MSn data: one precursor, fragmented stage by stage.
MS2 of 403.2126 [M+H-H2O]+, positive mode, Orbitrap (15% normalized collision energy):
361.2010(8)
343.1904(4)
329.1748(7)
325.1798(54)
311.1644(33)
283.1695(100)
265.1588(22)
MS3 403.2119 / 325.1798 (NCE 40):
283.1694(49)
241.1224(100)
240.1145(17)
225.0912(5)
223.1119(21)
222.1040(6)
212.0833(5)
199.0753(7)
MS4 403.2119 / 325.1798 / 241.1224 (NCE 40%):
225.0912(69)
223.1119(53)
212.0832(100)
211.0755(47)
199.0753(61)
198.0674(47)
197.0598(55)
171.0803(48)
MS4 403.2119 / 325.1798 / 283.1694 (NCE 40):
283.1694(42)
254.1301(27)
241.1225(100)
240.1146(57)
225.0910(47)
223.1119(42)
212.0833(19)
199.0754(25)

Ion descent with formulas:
C23H31O6+, minus C2H6O3 gives C21H25O3+, minus C5H8O gives C16H17O2+
C23H31O6+, minus C2H6O3 gives C21H25O3+, minus C2H2O gives C19H23O2+
1. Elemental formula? C23H32O7
2. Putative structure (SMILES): COC(=O)C1(C)CCC(O)C2(C)c3cc(O)c(C(C)C)cc3C(O)C(OC(C)=O)C12
